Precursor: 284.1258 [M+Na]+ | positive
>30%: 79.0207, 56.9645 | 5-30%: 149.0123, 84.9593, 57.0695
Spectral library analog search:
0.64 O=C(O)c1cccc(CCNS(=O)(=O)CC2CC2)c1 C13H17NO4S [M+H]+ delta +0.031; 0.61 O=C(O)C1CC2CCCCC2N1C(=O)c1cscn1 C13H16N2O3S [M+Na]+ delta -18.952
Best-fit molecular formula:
C15H19NO3
Diagnostic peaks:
57.0695 = butyl cation
Structure, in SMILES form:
Cc1cccc(C)c1C(=O)N1CCCC(C(=O)O)C1
MS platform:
Orbitrap ID-X
Energy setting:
NCE 60%
